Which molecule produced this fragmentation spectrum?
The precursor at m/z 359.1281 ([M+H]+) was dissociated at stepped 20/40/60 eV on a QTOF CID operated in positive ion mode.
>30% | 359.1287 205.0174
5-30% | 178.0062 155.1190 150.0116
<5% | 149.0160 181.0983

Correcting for [M+H]+, the parent compound comes out at 359.1281 - 1.0073 = 358.1208 Da.
formula_candidates=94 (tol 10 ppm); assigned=C18H19ClN4O2; error=+3.3 ppm; rdbe=11
Annotated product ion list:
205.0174 C10H6ClN2O+, loss of C8H14N2O
155.1190 C8H15N2O+, loss of C10H5ClN2O
Fragment-to-structure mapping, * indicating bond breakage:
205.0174 *C(=O)c1c[nH]nc1-c1ccccc1Cl
155.1190 *N1CCC2(CC1)CNC(=O)C2
The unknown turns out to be 8-[3-(2-chlorophenyl)-1H-pyrazole-4-carbonyl]-2,8-diazaspiro[4.5]decan-3-one; its formula is C18H19ClN4O2 and its SMILES is O=C1CC2(CCN(C(=O)c3c[nH]nc3-c3ccccc3Cl)CC2)CN1.
